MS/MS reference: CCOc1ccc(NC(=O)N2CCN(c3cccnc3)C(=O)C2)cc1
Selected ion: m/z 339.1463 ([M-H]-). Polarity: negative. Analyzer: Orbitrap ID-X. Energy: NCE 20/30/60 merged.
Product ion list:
large (above 30% of base peak):
93.045 [C5H5N2-],134.024 [C7H4NO2-],176.082 [C9H10N3O-],339.145 [C18H19N4O3-]
medium (5-30%):
82.029 [C4H4NO-],219.077 [C11H11N2O3-],245.092 [C13H13N2O3-],310.106 [C16H14N4O3-]
